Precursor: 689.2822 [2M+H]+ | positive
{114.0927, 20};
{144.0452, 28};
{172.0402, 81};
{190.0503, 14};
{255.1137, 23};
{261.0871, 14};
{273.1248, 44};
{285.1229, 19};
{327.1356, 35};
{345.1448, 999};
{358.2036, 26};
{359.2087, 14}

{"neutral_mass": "344.1372", "formula": "C18H20N2O5", "fragments": "345.1448 C18H21N2O5+, 327.1356 C18H19N2O4+, 273.1248 C15H17N2O3+, 172.0402 C10H6NO2+", "groups": "carboxylic acid, amide, benzene ring, pyridine", "smiles": "c1ccc2cc(C(=O)N(CCC(=O)O)CC3CCCO3)[nH]c(=O)c2c1", "instrument": "Bruker timsTOF Pro 2", "collision_energy": "20/40/60 eV combined", "ccs": "257.2"}
